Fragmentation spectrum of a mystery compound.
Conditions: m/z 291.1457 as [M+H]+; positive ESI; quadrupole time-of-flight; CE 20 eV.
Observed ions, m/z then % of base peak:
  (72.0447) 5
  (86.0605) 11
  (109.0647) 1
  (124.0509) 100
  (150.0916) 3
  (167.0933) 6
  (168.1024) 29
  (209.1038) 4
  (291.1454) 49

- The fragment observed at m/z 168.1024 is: C9H14NO2+
- The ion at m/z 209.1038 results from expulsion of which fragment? C5H6O
- Write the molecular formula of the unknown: C14H18N4O3
- Functional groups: urea, morpholine, furan, pyrazole
- Give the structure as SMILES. Cc1ccc(C2COCCN2C(=O)Nc2cnn(C)c2)o1
